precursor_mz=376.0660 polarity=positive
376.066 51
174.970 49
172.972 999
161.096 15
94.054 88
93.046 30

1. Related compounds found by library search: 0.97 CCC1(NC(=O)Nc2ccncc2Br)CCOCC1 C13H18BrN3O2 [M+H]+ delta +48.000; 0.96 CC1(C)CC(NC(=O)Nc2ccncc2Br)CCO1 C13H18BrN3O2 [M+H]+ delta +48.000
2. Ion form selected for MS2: [M+H]+
3. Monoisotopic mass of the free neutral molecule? 375.0582
4. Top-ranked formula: C17H18BrN3O2
5. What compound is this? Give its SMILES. COc1cccc(C2(NC(=O)Nc3ccncc3Br)CCC2)c1
6. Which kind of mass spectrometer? Bruker timsTOF Pro 2
7. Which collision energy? stepped 20/40/60 eV
8. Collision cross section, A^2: 178.2
